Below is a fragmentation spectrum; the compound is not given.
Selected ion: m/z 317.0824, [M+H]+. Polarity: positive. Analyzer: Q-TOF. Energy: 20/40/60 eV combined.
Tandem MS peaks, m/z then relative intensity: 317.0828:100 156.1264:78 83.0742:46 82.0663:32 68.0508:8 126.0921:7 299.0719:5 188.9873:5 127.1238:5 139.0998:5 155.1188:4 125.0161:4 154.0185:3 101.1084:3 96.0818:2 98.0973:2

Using [M+H]+, the arithmetic 317.0824 - 1.0073 gives 316.0751 Da for M.
Considering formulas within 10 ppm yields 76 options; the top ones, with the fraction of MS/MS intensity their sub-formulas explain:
C9H15ClF2N4O4 +0.4 ppm, 92%
C8H15F2N4O5P +1.0 ppm, 94%
C14H18Cl2N2O2 +1.9 ppm, 96%
C13H18ClN2O3P +2.4 ppm, 96%
C9H17FN2O7S +3.4 ppm, 94%
Fragment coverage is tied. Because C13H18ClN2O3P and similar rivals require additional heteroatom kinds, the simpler C14H18Cl2N2O2 is chosen (+1.9 ppm; RDBE 6).
Candidate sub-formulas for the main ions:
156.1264 C8H16N2O+, loss of C6H3Cl2O
126.0921 C7H12NO+, loss of C7H7Cl2NO
83.0742 C5H9N+, loss of C9H10Cl2NO2
82.0663 C5H8N+, loss of C9H11Cl2NO2
68.0508 C4H6N+, loss of C10H13Cl2NO2
Explained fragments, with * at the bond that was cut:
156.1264 *C(C)C(=O)N1CCC(CN)C1
126.0921 *C1CCN(C(=O)C(*)C)C1
83.0742 *CC1CCN(*)C1
82.0663 *CC1CCN(*)C1
Result: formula C14H18Cl2N2O2, SMILES CC(Oc1ccc(Cl)cc1Cl)C(=O)N1CCC(CN)C1
